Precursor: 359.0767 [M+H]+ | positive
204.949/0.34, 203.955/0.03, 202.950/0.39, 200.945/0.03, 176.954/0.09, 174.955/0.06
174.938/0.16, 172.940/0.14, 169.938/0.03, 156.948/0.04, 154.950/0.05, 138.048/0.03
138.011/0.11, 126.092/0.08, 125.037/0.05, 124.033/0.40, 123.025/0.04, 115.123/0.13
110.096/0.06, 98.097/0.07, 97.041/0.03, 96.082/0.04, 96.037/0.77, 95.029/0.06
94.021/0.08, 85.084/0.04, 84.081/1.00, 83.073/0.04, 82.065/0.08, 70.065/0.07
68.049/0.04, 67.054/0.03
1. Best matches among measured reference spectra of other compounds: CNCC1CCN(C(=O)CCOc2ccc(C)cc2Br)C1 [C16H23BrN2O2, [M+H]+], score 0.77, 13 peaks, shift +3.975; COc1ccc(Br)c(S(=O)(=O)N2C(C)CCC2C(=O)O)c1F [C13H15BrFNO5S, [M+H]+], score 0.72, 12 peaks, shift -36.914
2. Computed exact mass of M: 358.0692
3. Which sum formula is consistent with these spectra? C15H20BrFN2O2
4. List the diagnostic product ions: 70.065 = pyrrolinium (proline/pyrrolidine immonium)
5. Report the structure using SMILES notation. CNCC1CCN(C(=O)CCOc2ccc(Br)cc2F)C1
6. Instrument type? Bruker timsTOF Pro 2
7. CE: 60 eV
8. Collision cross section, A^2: 169.3
